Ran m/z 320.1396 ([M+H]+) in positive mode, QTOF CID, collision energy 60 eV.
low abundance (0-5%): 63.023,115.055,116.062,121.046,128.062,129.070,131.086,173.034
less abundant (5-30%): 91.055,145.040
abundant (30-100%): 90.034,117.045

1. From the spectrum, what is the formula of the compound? C19H17N3O2
2. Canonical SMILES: O=C(c1n[nH]c(=O)c2ccccc12)N1CCC(c2ccccc2)C1
